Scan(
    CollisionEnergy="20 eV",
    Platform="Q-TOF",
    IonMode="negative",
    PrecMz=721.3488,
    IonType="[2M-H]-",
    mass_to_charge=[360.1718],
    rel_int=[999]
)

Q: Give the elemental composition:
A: C22H23N3O2
Q: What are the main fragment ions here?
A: 360.1718 C22H22N3O2-
